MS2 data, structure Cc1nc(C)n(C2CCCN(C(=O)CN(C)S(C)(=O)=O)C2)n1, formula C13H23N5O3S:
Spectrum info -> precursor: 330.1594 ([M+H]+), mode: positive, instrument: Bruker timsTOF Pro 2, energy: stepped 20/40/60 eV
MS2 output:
mass:
84.081,98.071,112.076,122.027,124.023,153.103,154.110,162.059,179.049,190.053,205.098,233.096,330.159
relative abundance:
335,161,94,669,24,54,62,106,63,54,21,456,999
Ion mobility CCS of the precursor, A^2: 165.8
